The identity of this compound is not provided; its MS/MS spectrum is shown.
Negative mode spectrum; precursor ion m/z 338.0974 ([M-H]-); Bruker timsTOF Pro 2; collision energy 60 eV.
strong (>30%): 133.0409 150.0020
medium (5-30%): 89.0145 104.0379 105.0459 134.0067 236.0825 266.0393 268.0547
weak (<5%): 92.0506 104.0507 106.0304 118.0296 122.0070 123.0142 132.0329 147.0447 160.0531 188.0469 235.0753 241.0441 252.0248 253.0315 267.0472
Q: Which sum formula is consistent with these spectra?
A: C18H17N3O2S
Q: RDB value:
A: 12
Q: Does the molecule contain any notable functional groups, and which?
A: amide; nitrile; thioether; benzene ring; pyridine
Q: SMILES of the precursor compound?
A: C=CCSc1ccccc1NC(=O)Cn1ccc(C)c(C#N)c1=O
